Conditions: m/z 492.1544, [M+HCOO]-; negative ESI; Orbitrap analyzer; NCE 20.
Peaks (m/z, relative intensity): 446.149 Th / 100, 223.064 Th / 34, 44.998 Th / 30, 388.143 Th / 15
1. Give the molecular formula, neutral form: C22H26ClN3O5
2. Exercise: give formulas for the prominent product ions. 446.149 C22H25ClN3O5-, 388.143 C20H23ClN3O3-, 223.064 C11H12ClN2O-
3. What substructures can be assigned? amide, methoxy, benzene ring, pyrazole, aryl chloride
4. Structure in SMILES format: COc1cc(NC(=O)Cn2c3ccc(Cl)cc3c(=O)n2C(C)(C)C)cc(OC)c1OC
